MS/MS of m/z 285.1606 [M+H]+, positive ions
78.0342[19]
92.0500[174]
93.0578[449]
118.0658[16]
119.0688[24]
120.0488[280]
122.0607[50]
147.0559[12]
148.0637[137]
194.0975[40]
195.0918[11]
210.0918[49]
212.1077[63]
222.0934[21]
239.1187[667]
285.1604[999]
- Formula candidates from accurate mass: C12H23F3N2S (-0.3 ppm), C17H20N2O2 (+3.0 ppm), C7H18F2N8O2 (+4.4 ppm), C12H21ClN6 (+6.0 ppm), C12H18F2N6 (-9.8 ppm); 22 CHNOPSFCl formulas within 10 ppm
- Composition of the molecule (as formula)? C17H20N2O2
- Structure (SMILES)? CCOC(CNC(=O)c1ccc(C)nc1)c1ccccc1
- MS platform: Bruker timsTOF Pro 2
- Energy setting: 20/40/60 eV combined
- Collision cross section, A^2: 175.8
